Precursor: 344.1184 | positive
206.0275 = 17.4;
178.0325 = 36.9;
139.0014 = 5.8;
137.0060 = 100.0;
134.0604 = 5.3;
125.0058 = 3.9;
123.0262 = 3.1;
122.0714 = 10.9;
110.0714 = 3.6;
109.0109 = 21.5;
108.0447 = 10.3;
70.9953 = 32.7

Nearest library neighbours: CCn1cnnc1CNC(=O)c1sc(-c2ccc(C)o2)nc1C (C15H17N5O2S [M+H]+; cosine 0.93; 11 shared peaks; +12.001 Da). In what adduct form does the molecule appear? [M+H]+. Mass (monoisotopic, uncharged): 343.1103. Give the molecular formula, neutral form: C16H17N5O2S. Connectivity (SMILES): C(=O)(NCc1nnc2n1CCC2)c1sc(-c2ccc(C)o2)nc1C. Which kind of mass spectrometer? Bruker timsTOF Pro 2. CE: 60 eV. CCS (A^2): 189.2.
